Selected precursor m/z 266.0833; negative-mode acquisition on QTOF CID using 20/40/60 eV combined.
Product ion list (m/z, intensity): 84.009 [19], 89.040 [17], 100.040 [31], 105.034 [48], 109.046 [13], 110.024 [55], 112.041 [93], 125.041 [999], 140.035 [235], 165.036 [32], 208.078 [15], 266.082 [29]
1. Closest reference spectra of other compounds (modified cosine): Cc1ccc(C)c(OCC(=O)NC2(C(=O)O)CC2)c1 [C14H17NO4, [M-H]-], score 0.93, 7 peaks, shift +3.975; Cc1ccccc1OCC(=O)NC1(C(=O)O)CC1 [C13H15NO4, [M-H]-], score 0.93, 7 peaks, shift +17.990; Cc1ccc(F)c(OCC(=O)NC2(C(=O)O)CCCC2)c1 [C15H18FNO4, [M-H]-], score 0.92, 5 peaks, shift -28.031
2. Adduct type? [M-H]-
3. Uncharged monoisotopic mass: 267.0907
4. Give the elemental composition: C13H14FNO4
5. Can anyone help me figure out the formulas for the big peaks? 140.035 C6H6NO3-, 125.041 C7H6FO-, 110.024 C5H4NO2-
6. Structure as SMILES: Cc1ccc(F)c(OCC(=O)NC2(C(=O)O)CC2)c1
7. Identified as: 1-[2-(2-fluoro-5-methylphenoxy)acetamido]cyclopropane-1-carboxylic acid
